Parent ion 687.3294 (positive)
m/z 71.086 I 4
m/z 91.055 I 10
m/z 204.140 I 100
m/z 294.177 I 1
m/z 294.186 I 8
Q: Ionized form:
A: [2M+H]+
Q: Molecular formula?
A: C20H25NO2S
Q: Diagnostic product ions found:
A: 91.055 = benzyl/tropylium
Q: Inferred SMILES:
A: CCC(C)(C)C(=O)Nc1cccc(CS(=O)Cc2ccccc2)c1
Q: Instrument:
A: Bruker timsTOF Pro 2
Q: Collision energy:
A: 60 eV
Q: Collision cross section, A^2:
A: 252.9
